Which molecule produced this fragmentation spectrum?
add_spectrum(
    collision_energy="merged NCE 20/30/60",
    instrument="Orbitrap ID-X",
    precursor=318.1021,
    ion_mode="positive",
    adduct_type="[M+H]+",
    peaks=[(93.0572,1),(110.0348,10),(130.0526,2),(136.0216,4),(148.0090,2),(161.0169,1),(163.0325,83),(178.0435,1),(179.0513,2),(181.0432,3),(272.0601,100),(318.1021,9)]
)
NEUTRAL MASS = 317.0946
NEUTRAL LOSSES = C2H6O (ethanol) to 272.0601
FORMULA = C14H15N5O2S
RDBE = 10
SMILES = CCOC(=O)c1cnn(-c2ncnc3sc(C)c(C)c23)c1N
